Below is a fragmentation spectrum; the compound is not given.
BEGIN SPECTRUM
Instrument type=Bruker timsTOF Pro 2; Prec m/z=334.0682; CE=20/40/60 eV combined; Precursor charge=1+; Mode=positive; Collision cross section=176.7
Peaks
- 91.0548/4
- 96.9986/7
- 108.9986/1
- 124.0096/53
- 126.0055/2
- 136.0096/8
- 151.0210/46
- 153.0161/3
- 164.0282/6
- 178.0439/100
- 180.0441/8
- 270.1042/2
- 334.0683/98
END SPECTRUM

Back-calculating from [M+H]+, 334.0682 - 1.0073 yields a neutral mass of 333.0609 Da.
Mass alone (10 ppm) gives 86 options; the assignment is C15H15N3O2S2, error +1.1 ppm, RDBE 10.
My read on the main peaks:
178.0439 C8H8N3S+, loss of C7H8O2S
164.0282 C7H6N3S+, loss of C8H10O2S
151.0210 C8H7OS+, loss of C7H9N3OS
136.0096 C6H4N2S+, loss of C9H12NO2S
91.0548 C7H7+, loss of C8H9N3O2S2; benzyl/tropylium
Everything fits O=S(=O)(CCNc1ncnc2sccc12)Cc1ccccc1, a C15H15N3O2S2 molecule.
